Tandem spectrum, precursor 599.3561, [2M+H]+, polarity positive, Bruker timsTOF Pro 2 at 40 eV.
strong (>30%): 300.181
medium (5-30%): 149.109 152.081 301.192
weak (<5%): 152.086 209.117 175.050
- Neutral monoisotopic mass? 299.1746
- m/z 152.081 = C7H10N3O+
- What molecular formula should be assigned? C16H21N5O
- DBE: 9
- Substructures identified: urea; pyridine; pyrrolidine; pyrazole
- In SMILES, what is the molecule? Cc1nn(C)c(C)c1NC(=O)N1CCCC1c1cccnc1
